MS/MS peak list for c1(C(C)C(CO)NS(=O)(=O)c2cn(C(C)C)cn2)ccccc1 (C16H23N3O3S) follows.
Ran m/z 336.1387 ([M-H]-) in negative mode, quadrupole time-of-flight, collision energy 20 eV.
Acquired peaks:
173.0391: 48 C6H9N2O2S-, 188.0130: 6 C5H6N3O3S-, 188.0500: 44 C6H10N3O2S-, 230.0602: 13 C8H12N3O3S-, 336.1394: 100 C16H22N3O3S-
CCS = 185.5
